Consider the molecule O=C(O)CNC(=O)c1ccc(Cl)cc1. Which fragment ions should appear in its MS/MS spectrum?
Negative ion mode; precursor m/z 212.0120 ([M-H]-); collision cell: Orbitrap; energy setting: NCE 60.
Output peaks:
big peaks at m/z 41.9981 111.0003.
mid-size peaks at m/z 104.0502 120.0451 132.0448.
